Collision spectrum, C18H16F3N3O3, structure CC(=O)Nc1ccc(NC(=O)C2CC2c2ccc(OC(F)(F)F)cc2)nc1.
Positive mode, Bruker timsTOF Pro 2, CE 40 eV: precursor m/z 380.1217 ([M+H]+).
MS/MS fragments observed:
{110.0716, 27%};{136.0509, 12%};{159.0561, 47%};{175.0369, 11%};{235.0874, 39%};{321.0849, 45%};{338.1118, 100%};{362.1112, 14%}
Collision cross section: 198.8
